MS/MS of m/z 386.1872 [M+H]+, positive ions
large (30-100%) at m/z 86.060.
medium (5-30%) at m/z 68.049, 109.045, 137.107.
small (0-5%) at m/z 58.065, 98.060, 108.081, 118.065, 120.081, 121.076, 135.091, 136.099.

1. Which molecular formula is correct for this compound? C21H24FN3O3
2. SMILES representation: CCc1cnccc1CNC(=O)C1CC(O)CN1C(=O)Cc1ccccc1F
3. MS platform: Orbitrap ID-X
4. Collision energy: 60% (normalized)
